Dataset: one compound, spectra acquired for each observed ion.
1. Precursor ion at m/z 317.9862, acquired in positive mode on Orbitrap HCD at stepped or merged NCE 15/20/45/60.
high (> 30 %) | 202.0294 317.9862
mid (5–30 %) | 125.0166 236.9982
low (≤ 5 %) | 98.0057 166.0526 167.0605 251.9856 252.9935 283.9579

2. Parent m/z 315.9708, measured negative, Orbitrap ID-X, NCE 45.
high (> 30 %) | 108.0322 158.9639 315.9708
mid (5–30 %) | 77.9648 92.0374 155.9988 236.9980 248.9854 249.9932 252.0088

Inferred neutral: 316.9789 from 317.9862 as [M+H]+, 316.9781 from 315.9708 as [M-H]-
Q: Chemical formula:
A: C11H9Cl2N3O2S
Q: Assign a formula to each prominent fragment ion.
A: from the [M-H]- precursor, 236.9980 C11H7Cl2N2-, 158.9639 C6H3Cl2N-, 92.0374 C5H4N2-, 77.9648 NO2S-
Q: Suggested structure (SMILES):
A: NS(=O)(=O)c1cnccc1Nc1ccc(Cl)c(Cl)c1
